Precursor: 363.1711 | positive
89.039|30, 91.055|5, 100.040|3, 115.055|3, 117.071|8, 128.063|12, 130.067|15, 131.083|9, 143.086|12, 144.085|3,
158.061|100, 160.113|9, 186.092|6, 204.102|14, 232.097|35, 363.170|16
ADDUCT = [M+H]+
NEUTRAL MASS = 362.1630
CANDIDATE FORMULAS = C15H28ClN4O2P (0.0 ppm), C14H24ClFN6O2 (+1.4 ppm), C22H22N2O3 (+2.2 ppm), C12H28F2N4O2S2 (+4.6 ppm); 75 CHNOPSFCl formulas within 10 ppm
FORMULA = C22H22N2O3
FRAGMENTS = 232.097 C13H14NO3+, 158.061 C10H8NO+, 89.039 C7H5+
RDBE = 13
NAME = 1-(1-methyl-1H-indole-2-carbonyl)-4-phenylpiperidine-4-carboxylic acid
SMILES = Cn1c(C(=O)N2CCC(C(=O)O)(c3ccccc3)CC2)cc2ccccc21
INSTRUMENT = Bruker timsTOF Pro 2
COLLISION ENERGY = 20/40/60 eV combined
CCS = 191.2
